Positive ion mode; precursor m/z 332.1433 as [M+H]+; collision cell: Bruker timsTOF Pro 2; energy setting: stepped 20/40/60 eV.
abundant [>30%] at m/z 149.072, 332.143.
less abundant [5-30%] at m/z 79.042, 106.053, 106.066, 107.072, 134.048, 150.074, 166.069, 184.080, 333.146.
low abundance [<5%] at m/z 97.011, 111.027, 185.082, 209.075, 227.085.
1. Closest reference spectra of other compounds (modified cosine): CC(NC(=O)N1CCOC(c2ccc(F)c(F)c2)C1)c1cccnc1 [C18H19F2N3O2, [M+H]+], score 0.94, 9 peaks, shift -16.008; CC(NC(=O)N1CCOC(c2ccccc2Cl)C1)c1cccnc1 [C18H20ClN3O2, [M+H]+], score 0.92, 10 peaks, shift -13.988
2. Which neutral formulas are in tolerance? C13H24ClF2NO4 (-0.5 ppm), C8H23FN7O2PS (+1.4 ppm), C17H21N3O2S (+1.7 ppm), C15H23FNO4P (+3.5 ppm), C10H26N3O5PS (+8.9 ppm); 53 CHNOPSFCl formulas within 10 ppm
3. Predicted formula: C17H21N3O2S
4. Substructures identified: urea, pyridine, morpholine, thiophene
5. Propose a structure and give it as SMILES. CC1CN(C(=O)NC(C)c2cccnc2)CC(c2ccsc2)O1
